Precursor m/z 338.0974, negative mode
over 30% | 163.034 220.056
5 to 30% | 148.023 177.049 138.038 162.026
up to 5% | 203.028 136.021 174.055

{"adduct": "[M-H]-", "formula": "C18H17N3O2S", "rdbe": "12", "smiles": "c1(C)cccc2sc(NC(=O)CNC(=O)Cc3ccccc3)nc12", "instrument": "Bruker timsTOF Pro 2", "collision_energy": "40 eV", "ccs": "185.0"}
